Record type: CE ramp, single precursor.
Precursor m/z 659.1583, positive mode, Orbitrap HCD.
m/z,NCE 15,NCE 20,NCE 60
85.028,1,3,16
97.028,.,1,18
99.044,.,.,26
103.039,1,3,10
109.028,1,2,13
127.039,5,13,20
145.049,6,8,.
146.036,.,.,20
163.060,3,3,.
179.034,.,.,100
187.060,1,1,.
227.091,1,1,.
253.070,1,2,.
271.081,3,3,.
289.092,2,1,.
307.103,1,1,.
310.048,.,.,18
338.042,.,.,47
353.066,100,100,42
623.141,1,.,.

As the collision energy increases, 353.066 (C19H13O7+) gives way to 179.034 (C9H7O4+) as the dominant ion.
ADDUCT: [M+H]+
FRAGMENTS: 353.066 C19H13O7+, 338.042 C18H10O7+, 310.048 C17H10O6+, 179.034 C9H7O4+, 146.036 C9H6O2+, 127.039 C6H7O3+, 109.028 C6H5O2+, 103.039 C4H7O3+
FORMULA: C31H30O16
CLASS: Phenylpropanoids and polyketides > Coumarins and derivatives > Coumarin glycosides
SMILES: COc1cc2cc(Oc3ccc4ccc(=O)oc4c3)c(=O)oc2cc1OC1OC(COC(=O)CC(C)(O)CC(=O)O)C(O)C(O)C1O
NAME: HY-N8128
